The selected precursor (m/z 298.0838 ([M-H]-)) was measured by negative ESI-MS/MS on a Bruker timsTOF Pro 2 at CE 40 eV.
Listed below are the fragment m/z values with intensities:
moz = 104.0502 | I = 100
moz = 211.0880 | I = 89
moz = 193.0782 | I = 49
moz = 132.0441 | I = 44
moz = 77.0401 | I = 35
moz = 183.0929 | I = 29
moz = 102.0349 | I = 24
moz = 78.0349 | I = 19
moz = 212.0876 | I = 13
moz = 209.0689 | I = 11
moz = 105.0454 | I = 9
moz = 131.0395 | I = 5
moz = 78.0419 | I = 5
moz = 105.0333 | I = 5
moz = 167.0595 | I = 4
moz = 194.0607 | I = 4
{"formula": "C15H13N3O4", "smiles": "NC(=O)C(NC(=O)c1ccnc(C(=O)O)c1)c1ccccc1"}
